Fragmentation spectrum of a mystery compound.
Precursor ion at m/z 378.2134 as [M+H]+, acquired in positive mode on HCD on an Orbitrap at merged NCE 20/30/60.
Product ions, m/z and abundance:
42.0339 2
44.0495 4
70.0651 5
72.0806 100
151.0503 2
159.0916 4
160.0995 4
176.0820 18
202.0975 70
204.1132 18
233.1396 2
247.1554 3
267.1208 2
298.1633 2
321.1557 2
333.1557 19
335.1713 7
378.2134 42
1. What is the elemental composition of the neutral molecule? C18H27N5O4
2. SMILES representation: COC(=O)C1CN(C(=O)NCc2ccnc(N3CCN(C)CC3)c2)CCO1
